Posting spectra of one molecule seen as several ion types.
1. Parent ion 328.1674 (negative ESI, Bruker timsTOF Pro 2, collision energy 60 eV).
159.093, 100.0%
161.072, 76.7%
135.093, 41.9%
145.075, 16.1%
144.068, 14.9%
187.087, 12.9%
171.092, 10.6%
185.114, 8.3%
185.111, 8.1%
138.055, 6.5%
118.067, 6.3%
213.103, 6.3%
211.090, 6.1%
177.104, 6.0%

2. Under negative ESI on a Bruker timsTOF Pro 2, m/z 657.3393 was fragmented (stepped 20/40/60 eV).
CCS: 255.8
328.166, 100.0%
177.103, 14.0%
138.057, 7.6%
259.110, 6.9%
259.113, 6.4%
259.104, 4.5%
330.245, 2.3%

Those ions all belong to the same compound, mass 329.1747 from 328.1674 as [M-H]-, 329.1733 from 657.3393 as [2M-H]-.
What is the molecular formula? C18H23N3O3. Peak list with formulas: from the [2M-H]- precursor, 328.166 C18H22N3O3-; 259.110 C14H15N2O3-; 177.103 C10H13N2O-; 138.057 C7H8NO2-. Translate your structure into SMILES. CC(=O)Nc1c(C)ccc(NC(=O)C2CC(=O)N(C3CC3)C2)c1C.
